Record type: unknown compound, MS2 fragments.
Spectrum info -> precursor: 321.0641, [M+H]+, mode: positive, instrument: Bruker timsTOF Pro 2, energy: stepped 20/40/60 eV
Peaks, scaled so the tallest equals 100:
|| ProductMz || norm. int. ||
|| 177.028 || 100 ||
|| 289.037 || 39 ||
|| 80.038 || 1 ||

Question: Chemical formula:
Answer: C11H11F3N4O2S
Question: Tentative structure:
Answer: COCc1csc(NC(=O)c2cc(C(F)(F)F)n(C)n2)n1
